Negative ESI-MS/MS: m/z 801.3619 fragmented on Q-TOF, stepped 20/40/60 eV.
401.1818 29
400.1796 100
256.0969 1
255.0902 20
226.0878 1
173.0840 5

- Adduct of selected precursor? [2M-H]-
- Molecular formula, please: C23H23N5O2
- Best-matching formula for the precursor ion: C46H45N10O4-
- Sum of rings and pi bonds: 15
- Compound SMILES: Cc1c(-c2ccncc2)n[nH]c1NC(=O)C1CC(=O)N(c2ccc3c(c2)CCC3)C1
- Name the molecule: 1-(2,3-dihydro-1H-inden-5-yl)-N-[4-methyl-3-(pyridin-4-yl)-1H-pyrazol-5-yl]-5-oxopyrrolidine-3-carboxamide
